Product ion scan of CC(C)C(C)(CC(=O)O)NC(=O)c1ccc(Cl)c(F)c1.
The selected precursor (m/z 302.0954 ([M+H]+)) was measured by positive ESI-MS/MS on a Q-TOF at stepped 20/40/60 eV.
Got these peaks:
| m/z | rel. int. | ion |
|---|---|---|
| 69.0710 | 6 | C5H9+ |
| 83.0864 | 17 | C6H11+ |
| 86.0973 | 3 | C5H12N+ |
| 87.0815 | 6 | C5H11O+ |
| 93.0704 | 3 | C7H9+ |
| 95.0298 | 2 | C6H4F+ |
| 108.9847 | 4 |  |
| 111.0810 | 71 | C7H11O+ |
| 128.9906 | 33 | C6H3ClF+ |
| 129.0915 | 15 | C7H13O2+ |
| 131.0064 | 2 | C6H5ClF+ |
| 156.9867 | 75 | C7H3ClFO+ |
| 174.0124 | 100 | C7H6ClFNO+ |
| 242.0751 | 20 | C12H14ClFNO+ |
| 284.0856 | 15 | C14H16ClFNO2+ |
Ion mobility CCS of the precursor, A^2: 166.8
